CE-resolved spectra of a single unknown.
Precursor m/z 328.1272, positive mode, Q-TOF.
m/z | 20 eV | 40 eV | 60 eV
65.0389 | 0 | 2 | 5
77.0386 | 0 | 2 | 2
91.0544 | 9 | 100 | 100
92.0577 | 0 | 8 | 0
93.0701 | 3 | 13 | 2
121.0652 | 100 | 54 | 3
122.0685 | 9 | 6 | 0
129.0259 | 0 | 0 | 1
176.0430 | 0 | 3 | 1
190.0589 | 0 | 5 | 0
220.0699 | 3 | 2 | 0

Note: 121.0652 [C8H9O+] is the top peak at low CE, replaced by 91.0544 [C7H7+] once the energy is high.
- Which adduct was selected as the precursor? [M+H]+
- Which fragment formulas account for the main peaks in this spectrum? 121.0652 C8H9O+, 93.0701 C7H9+, 91.0544 C7H7+
- Based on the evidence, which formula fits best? C15H16F3N3O2
- Which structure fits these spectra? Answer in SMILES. COc1ccccc1CN(CCO)c1nccc(C(F)(F)F)n1
